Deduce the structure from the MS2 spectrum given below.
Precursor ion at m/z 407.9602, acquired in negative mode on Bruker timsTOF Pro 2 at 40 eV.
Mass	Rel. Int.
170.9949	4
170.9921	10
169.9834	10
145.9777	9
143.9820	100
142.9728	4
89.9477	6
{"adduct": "[M-H]-", "neutral_mass": "408.9667", "precursor_ion": "C14H11BrN5OS2-", "formula": "C14H12BrN5OS2", "rdbe": "11", "smiles": "Brc1ccccc1-c1nnc(CSc2nnc(NC3CC3)s2)o1", "name": "5-({[5-(2-bromophenyl)-1,3,4-oxadiazol-2-yl]methyl}sulfanyl)-N-cyclopropyl-1,3,4-thiadiazol-2-amine"}
